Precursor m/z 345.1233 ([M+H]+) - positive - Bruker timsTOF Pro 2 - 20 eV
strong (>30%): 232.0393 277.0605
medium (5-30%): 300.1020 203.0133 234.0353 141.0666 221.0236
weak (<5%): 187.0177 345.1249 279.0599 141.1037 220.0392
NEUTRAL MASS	344.1154
PRECURSOR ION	C13H21N4O5S+
FRAGMENTS	300.1020 C12H18N3O4S+, 277.0605 C8H13N4O5S+, 234.0353 C10H8N3O2S+, 232.0393 C7H10N3O4S+, 203.0133 C6H7N2O4S+, 187.0177 C6H7N2O3S+, 141.0666 C6H9N2O2+
NEUTRAL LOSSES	CH3NO (formamide (or NH3 + CO)) to 300.1020
FORMULA	C13H20N4O5S
RDBE	6
GROUPS	amide, sulfonamide, pyrimidine
NAME	2-(N-cyclopentyl-1,3-dimethyl-2,4-dioxo-1,2,3,4-tetrahydropyrimidine-5-sulfonamido)acetamide
SMILES	c1(S(=O)(=O)N(CC(N)=O)C2CCCC2)cn(C)c(=O)n(C)c1=O
